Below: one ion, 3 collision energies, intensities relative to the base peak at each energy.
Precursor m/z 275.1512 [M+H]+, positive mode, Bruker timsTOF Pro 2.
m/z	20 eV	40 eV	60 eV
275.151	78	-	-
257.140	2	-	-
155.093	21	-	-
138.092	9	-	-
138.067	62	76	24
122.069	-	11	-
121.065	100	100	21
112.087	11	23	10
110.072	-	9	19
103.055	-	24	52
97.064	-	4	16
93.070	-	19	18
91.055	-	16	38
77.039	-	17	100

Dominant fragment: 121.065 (C8H9O+) at low energy, 77.039 (C6H5+) at high energy.
1. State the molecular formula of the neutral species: C14H18N4O2
2. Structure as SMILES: Cc1cc(NC(=O)NCCc2ccc(O)cc2)nn1C
3. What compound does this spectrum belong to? 3-(1,5-dimethyl-1H-pyrazol-3-yl)-1-[2-(4-hydroxyphenyl)ethyl]urea
